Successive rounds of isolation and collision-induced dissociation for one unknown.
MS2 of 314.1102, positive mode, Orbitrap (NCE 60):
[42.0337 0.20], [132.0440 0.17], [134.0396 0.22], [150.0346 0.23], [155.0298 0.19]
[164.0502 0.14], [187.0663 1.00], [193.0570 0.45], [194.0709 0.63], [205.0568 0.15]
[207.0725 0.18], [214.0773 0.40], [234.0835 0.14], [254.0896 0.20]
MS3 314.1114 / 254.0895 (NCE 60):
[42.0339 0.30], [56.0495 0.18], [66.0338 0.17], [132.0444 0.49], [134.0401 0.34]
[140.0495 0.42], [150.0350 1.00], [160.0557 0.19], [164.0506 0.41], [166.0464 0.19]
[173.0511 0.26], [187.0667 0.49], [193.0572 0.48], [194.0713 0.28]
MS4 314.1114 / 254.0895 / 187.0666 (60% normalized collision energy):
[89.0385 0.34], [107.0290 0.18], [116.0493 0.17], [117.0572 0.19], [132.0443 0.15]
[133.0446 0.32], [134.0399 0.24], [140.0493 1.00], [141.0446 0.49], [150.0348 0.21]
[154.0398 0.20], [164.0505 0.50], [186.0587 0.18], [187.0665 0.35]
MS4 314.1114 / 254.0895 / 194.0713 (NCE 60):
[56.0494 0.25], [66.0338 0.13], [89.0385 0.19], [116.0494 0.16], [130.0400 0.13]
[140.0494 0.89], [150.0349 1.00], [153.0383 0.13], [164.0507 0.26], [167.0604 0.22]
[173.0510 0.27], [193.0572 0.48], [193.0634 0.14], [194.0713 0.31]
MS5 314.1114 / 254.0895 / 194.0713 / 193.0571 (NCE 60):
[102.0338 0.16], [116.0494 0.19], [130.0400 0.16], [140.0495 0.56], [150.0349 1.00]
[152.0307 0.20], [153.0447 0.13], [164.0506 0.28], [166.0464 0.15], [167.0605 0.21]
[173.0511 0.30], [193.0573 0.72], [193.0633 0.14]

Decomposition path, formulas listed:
C14H15F3N3O2+, minus C2H4O2 gives C12H11F3N3+, minus F3H3 gives C12H8N3+
ADDUCT	[M+H]+
FORMULA	C14H14F3N3O2
SMILES	COC(C(=O)Nc1cnn(C)c1)c1ccccc1C(F)(F)F
